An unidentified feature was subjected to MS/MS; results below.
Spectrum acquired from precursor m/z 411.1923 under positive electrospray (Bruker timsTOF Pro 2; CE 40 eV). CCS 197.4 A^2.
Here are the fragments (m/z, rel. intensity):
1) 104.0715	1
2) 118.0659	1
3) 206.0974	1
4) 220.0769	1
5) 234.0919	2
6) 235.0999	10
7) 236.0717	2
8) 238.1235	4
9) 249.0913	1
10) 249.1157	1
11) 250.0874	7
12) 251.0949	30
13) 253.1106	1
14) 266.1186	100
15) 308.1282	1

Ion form [M+H]+; neutral M computed as 411.1923 - 1.0073 = 410.1850.
Of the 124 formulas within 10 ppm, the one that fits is C23H26N2O5 (+2.1 ppm, RDBE 12).
Can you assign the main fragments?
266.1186 C17H16NO2+, loss of C6H11NO3
250.0874 C16H12NO2+, loss of C7H15NO3
238.1235 C16H16NO+, loss of C7H11NO4
Putative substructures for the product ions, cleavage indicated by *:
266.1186 *Cc1c(-c2ccc(OC)cc2OC)[nH]c2ccccc12
250.0874 *c1c(-c2ccc(OC)cc2OC)[nH]c2ccccc12
Pretty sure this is c1(OC)cc(OC)ccc1-c1[nH]c2ccccc2c1CCC(=O)NC1COCC1O - formula checks out as C23H26N2O5.
